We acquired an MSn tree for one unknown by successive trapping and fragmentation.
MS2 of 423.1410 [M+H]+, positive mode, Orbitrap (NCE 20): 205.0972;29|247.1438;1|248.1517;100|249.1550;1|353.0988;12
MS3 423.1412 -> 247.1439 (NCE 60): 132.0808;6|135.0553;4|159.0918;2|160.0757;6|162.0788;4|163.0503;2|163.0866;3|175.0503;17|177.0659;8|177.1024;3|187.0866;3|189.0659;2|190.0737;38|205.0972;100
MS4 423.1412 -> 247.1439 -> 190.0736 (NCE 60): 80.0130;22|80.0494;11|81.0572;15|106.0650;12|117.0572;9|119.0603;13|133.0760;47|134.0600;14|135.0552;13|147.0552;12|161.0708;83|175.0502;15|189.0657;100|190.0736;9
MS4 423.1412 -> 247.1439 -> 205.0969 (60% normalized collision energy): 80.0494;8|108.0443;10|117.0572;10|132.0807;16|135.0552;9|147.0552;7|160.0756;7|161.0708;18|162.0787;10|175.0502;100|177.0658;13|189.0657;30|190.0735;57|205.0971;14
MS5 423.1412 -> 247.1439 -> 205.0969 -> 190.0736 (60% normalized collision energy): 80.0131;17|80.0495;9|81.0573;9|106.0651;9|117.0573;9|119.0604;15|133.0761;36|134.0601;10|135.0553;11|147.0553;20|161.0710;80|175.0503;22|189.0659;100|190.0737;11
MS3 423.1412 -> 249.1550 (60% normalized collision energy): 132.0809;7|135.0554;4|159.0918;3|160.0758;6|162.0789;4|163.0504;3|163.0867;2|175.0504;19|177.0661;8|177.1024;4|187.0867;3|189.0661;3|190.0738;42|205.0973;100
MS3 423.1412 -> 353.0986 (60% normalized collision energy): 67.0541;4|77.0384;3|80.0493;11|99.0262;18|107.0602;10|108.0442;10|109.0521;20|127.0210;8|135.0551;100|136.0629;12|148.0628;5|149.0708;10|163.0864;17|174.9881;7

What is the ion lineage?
C20H27N2O4S2+ -(C6H8O2S2)-> C14H19N2O2+ -(C4H9)-> C10H10N2O2+
C20H27N2O4S2+ -(C6H8O2S2)-> C14H19N2O2+ -(C3H6)-> C11H13N2O2+ -(CH3)-> C10H10N2O2+
C20H27N2O4S2+ -(C4H6O)-> C16H21N2O3S2+
Which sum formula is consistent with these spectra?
C20H26N2O4S2
Structure, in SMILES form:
CCCN1C(=O)C(C)(C)COc2ccc(NS(=O)(=O)c3ccc(CC)s3)cc21
